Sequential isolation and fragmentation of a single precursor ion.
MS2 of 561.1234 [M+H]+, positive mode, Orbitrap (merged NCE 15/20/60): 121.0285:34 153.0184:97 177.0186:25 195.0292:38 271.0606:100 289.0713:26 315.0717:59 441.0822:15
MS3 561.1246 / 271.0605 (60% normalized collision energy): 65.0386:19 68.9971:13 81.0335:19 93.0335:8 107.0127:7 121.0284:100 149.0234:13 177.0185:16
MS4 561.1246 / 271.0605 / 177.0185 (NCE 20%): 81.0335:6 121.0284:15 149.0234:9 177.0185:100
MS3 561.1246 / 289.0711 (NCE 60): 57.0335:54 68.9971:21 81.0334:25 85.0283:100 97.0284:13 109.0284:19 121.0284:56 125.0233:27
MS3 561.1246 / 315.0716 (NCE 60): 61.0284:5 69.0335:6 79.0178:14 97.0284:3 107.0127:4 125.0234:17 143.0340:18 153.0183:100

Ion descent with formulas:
C26H25O14+, minus C11H14O9 gives C15H11O5+, minus C6H6O gives C9H5O4+
C26H25O14+, minus C11H12O8 gives C15H13O6+
C26H25O14+, minus C13H10O5 gives C13H15O9+
Formula:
C26H24O14
Structural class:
Organooxygen compounds / Carbohydrates and carbohydrate conjugates
Translate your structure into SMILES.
c1cc(O)ccc1C(=O)c1c(O)cc(O)c(C2OC(CO)C(O)C(O)C2OC(=O)c2cc(O)c(O)c(O)c2)c1O
